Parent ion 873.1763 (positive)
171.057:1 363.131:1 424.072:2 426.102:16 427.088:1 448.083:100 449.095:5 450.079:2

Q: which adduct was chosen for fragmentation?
[2M+Na]+
What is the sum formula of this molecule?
C22H19NO6S
Instrument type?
Bruker timsTOF Pro 2
Which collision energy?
60 eV
Collision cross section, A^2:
266.4
